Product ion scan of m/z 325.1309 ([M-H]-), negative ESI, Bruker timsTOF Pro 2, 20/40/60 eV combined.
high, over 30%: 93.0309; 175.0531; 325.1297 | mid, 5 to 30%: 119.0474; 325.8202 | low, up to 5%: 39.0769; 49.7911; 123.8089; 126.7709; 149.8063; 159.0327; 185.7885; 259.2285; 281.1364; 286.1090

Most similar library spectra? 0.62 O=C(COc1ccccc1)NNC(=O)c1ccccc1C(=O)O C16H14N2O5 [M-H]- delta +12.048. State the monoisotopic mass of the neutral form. 326.1379. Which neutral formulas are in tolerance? C17H18N4O3 (+0.9 ppm), C14H22ClF3N2O (+2.8 ppm), C10H23FN6OS2 (+7.0 ppm), C10H23N4O6P (+8.1 ppm), C12H24F2N4S2 (-8.8 ppm); 47 CHNOPSFCl formulas within 10 ppm. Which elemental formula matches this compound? C17H18N4O3. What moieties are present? amide; benzene ring; pyrazole. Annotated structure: n1ccc(C2OCCC2NC(=O)Cc2noc3ccccc23)n1C.
